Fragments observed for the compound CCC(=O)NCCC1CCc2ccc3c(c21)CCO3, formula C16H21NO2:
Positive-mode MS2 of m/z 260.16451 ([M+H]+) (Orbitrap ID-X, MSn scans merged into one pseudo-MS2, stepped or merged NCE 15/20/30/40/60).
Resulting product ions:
57.03345 (64) 91.05423 (124) 115.05424 (165) 116.06206 (63) 129.06988 (71) 131.08555 (93) 133.06480 (151) 141.06991 (74) 144.05702 (147) 158.07268 (99) 159.08048 (715) 161.09616 (63) 172.08842 (97) 187.11186 (633) 204.13847 (999) 260.16484 (737)
